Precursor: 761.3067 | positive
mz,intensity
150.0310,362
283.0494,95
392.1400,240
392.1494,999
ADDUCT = [2M+Na]+
FORMULA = C21H23NO5
PRECURSOR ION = C42H46N2NaO10+
FRAGMENTS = 150.0310 C9H5NNa+
RDBE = 11
NAME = 1-[2-(2-ethoxyphenoxy)benzoyl]piperidine-4-carboxylic acid
SMILES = CCOc1ccccc1Oc1ccccc1C(=O)N1CCC(C(=O)O)CC1
INSTRUMENT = Bruker timsTOF Pro 2
COLLISION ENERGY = stepped 20/40/60 eV
CCS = 248.8
